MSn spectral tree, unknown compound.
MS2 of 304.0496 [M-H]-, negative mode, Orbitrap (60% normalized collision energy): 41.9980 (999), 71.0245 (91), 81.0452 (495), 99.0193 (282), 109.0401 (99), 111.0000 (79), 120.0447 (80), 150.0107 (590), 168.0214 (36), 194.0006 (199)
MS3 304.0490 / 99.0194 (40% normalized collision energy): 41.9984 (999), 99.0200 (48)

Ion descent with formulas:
C14H11ClN3O3-, minus C11H8ClNO gives C3H3N2O2-
formula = C14H12ClN3O3
smiles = O=C(CNC(=O)c1ccc(Cl)cc1)NN=Cc1ccoc1
